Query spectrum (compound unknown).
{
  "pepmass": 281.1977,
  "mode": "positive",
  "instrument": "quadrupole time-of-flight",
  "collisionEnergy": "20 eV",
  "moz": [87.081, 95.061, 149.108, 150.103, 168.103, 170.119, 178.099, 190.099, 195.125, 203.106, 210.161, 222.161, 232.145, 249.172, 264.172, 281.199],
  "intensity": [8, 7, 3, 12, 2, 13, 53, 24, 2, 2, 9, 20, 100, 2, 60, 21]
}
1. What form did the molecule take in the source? [M+H]+
2. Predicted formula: C14H24N4O2
3. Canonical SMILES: CCC(COC)NC1CCC(=O)NC1c1ccnn1C
4. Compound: (5R,6R)-5-[(1-methoxybutan-2-yl)amino]-6-(1-methyl-1H-pyrazol-5-yl)piperidin-2-one
